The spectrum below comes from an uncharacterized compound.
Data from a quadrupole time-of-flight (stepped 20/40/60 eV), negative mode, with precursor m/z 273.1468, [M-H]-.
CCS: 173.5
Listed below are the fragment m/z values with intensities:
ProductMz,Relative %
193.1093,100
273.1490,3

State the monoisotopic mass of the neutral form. 274.1542
Any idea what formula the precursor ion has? C13H17N6O-
What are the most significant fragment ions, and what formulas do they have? 193.1093 C9H13N4O-
Annotate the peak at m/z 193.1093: C9H13N4O-
The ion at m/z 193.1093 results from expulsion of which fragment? C4H4N2
Composition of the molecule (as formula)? C13H18N6O
Unsaturation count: 8
Predicted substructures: amide, tertiary amine, piperidine, imidazole, pyrazole
Give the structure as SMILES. NC(=O)c1cc(C2CCCN(Cc3ncc[nH]3)C2)n[nH]1
Can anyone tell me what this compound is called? 3-{1-[(1H-imidazol-2-yl)methyl]piperidin-3-yl}-1H-pyrazole-5-carboxamide
